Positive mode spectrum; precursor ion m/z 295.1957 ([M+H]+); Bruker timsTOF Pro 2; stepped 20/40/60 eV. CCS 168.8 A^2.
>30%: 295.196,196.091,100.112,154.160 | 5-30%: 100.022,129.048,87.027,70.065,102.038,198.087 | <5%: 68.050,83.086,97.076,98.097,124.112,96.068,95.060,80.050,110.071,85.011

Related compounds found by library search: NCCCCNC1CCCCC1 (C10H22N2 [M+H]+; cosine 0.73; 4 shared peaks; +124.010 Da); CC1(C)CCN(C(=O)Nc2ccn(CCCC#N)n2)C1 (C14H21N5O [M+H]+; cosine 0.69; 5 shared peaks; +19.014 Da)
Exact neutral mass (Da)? 294.1878
Anyone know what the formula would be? C15H26N4S
MS2 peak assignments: 196.091 C9H14N3S+, 154.160 C10H20N+, 100.112 C6H14N+, 97.076 C5H9N2+, 83.086 C6H11+, 70.065 C4H8N+, 68.050 C4H6N+
Proposed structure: CC1CCCN(C(C)(C)CNc2nc(C3CC3)ns2)C1
